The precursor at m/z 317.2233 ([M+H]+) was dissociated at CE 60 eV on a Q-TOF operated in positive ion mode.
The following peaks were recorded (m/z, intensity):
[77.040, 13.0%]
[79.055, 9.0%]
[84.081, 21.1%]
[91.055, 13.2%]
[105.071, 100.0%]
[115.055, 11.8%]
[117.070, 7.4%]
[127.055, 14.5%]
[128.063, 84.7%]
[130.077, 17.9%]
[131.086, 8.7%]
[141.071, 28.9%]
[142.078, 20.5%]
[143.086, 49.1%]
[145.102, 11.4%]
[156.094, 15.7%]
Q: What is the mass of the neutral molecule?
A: 316.2151
Q: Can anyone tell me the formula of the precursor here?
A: C19H29N2O2+
Q: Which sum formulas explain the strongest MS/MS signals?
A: 143.086 C11H11+, 141.071 C11H9+, 128.063 C10H8+, 105.071 C8H9+, 84.081 C5H10N+
Q: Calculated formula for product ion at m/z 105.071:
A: C8H9+
Q: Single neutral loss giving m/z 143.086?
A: C8H18N2O2
Q: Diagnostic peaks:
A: 77.040 = phenyl
Q: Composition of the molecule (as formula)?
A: C19H28N2O2
Q: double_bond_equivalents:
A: 7
Q: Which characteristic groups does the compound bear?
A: amide, primary amine, benzene ring
Q: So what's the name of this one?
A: 2-amino-N-{[4-(2-methylphenyl)oxan-4-yl]methyl}cyclopentane-1-carboxamide
Q: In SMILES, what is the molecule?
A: Cc1ccccc1C1(CNC(=O)C2CCCC2N)CCOCC1
